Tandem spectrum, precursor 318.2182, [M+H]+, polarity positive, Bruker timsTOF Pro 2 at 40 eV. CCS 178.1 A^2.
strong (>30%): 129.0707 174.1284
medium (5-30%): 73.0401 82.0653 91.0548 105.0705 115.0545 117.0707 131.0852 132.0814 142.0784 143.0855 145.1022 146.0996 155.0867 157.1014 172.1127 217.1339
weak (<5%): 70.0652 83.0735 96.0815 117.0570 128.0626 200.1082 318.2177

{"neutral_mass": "317.2103", "precursor_ion": "C18H28N3O2+", "fragments": "217.1339 C13H17N2O+, 174.1284 C12H16N+, 157.1014 C12H13+, 145.1022 C11H13+, 132.0814 C9H10N+, 129.0707 C10H9+, 91.0548 C7H7+, 82.0653 C5H8N+", "formula": "C18H27N3O2", "rdbe": "7", "groups": "primary amine; urea; benzene ring; piperidine", "smiles": "NCC1(c2ccccc2)CCN(C(=O)NC2CCCOC2)CC1", "name": "4-(aminomethyl)-N-[(3S)-oxan-3-yl]-4-phenylpiperidine-1-carboxamide"}
